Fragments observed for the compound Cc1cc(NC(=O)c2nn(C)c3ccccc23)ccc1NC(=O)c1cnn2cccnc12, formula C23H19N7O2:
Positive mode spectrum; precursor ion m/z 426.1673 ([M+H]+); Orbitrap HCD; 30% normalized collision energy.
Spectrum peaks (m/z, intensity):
# MZ int Ion
1 146.035 100 C7H4N3O+
2 159.055 12 C9H7N2O+
3 164.045 91
4 177.066 4 C9H9N2O2+
5 263.130 4 C16H15N4+
